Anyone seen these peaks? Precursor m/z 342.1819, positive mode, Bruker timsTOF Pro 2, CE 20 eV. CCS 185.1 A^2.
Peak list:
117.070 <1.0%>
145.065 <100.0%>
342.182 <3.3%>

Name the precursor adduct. [M+H]+. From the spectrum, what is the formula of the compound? C19H23N3O3. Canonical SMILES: Cc1noc(C(NC(=O)c2ccc3c(c2)CCC3)C2CCOCC2)n1. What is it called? N-[(3-methyl-1,2,4-oxadiazol-5-yl)(oxan-4-yl)methyl]-2,3-dihydro-1H-indene-5-carboxamide.
